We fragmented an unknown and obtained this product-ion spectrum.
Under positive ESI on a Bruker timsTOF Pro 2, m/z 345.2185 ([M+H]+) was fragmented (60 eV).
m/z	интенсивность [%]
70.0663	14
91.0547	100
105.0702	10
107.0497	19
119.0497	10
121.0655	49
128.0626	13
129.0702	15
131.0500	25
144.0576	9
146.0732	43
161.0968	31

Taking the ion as [M+H]+, the neutral mass is 345.2185 - 1.0073 = 344.2112 Da.
26 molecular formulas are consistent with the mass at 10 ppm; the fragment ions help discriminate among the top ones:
C20H28N2O3 +3.6 ppm, 100%
C14H29N6O2P +6.6 ppm, 88%
C15H26F2N6O -7.0 ppm, 93%
C25H28O -8.1 ppm, 96%
C17H30ClFN4 -8.9 ppm, 95%
m/z 70.0663 is explained by C20H28N2O3 as C4H8N+; no subformula of C25H28O matches it.
The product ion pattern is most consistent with C20H28N2O3 (mass error +3.6 ppm, RDBE 8).
Fragment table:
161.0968 C11H13O+, loss of C9H16N2O2
146.0732 C10H10O+, loss of C10H19N2O2
131.0500 C9H7O+, loss of C11H22N2O2
129.0702 C10H9+, loss of C10H20N2O3
121.0655 C8H9O+, loss of C12H20N2O2
107.0497 C7H7O+, loss of C13H22N2O2
91.0547 C7H7+, loss of C13H22N2O3; benzyl/tropylium
Match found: C20H28N2O3 / C=C(C)C1OCCC1CNC(=O)N1CCCC1c1ccccc1OC
